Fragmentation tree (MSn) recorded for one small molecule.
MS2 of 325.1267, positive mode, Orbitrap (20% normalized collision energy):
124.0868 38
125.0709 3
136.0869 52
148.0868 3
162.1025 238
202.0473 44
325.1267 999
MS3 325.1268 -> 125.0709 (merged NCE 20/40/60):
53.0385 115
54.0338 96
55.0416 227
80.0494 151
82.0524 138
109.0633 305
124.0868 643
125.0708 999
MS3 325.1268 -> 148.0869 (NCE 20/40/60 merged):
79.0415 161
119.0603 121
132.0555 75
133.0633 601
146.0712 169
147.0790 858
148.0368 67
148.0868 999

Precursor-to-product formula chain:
C15H16F3N4O+ -(C7H6F3NO)-> C8H10N3+
Adduct	[M+H]+
Formula	C15H15F3N4O
Smiles	CCc1cnc(N2CC(Oc3ccnc(C(F)(F)F)c3)C2)nc1
Name	5-ethyl-2-(3-{[2-(trifluoromethyl)pyridin-4-yl]oxy}azetidin-1-yl)pyrimidine
